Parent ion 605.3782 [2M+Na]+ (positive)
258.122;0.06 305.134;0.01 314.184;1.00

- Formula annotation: C16H25N3O2
- Product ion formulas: 314.184 C16H25N3NaO2+; 258.122 C12H17N3NaO2+
- Suggested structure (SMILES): Cc1nn(C(C)(C)C)c(C)c1C(=O)NC1C=CC(CO)C1
- MS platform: Bruker timsTOF Pro 2
- CE: 40 eV
- Collision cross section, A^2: 250.4
